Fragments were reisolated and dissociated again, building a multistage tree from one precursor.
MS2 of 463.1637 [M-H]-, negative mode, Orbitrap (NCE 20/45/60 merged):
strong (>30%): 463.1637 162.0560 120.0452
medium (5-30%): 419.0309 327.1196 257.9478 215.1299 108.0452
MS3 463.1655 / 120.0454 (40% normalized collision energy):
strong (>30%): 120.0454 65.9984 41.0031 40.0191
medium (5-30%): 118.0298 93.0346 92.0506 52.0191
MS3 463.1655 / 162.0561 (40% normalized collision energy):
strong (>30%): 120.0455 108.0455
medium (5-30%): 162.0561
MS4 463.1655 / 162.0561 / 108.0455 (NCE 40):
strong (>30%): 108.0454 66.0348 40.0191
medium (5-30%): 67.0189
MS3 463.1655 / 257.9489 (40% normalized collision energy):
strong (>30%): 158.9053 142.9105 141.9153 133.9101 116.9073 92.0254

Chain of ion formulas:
C24H24ClN6O2-, minus C17H18ClN5O gives C7H6NO-
C24H24ClN6O2-, minus C15H16ClN5 gives C9H8NO2-, minus C3H2O gives C6H6NO-
formula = C24H25ClN6O2
class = Piperazines
smiles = N(C(=O)C=C)c1cccc(Oc2nc(Nc3ccc(N4CCN(C)CC4)cc3)ncc2Cl)c1
